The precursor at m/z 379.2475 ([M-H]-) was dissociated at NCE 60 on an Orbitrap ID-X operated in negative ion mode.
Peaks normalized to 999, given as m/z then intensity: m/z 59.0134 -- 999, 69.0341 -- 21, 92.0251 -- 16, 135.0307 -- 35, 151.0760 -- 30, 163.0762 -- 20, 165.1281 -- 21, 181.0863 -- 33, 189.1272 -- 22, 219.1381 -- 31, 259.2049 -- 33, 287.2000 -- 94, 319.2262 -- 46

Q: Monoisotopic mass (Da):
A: 380.2563
Q: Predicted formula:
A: C22H36O5
Q: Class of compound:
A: Diterpenoids
Q: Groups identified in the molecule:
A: carboxylic acid; ester; alcohol
Q: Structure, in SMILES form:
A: C1CCC(C)(C)C2C(OC(C)=O)C(O)C(C)=C(CCC(C)CC(=O)O)C12C
